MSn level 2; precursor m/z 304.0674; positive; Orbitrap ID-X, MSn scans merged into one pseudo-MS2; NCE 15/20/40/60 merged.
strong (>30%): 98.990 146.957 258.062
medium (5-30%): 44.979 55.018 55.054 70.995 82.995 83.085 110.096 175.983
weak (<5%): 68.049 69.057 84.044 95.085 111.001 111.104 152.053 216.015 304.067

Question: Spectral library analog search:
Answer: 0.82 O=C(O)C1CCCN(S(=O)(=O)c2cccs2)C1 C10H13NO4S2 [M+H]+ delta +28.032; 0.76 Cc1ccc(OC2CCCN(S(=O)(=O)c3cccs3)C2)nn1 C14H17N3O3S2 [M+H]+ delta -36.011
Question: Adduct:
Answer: [M+H]+
Question: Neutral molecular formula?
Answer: C12H17NO4S2
Question: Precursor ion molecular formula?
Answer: C12H18NO4S2+
Question: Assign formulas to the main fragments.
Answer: 258.062 C11H16NO2S2+, 146.957 C4H3O2S2+, 82.995 C4H3S+
Question: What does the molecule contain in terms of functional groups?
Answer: carboxylic acid, sulfonamide, pyrrolidine, thiophene
Question: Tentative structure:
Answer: CC(C)C1(C(=O)O)CCN(S(=O)(=O)c2cccs2)C1
